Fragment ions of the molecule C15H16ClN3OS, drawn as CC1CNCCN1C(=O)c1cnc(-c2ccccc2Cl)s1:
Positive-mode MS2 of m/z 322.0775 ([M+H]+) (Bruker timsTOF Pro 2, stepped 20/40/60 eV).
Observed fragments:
30-100% at m/z 193.9833 / 221.9781 / 322.0782.
5-30% at m/z 127.0870 / 159.0146 / 195.9988 / 265.0197.
0-5% at m/z 150.0109.
Collision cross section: 179.2
